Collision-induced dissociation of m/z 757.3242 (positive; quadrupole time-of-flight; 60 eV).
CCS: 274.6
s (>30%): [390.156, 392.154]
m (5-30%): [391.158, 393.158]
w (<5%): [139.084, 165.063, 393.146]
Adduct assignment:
[2M+Na]+
Assigned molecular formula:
C18H26ClN3O3
Which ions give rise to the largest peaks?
165.063 C6H10N2NaO2+
Proposed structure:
CCNC(=O)C(C)NC(=O)NCC1(c2cccc(Cl)c2)CCOCC1
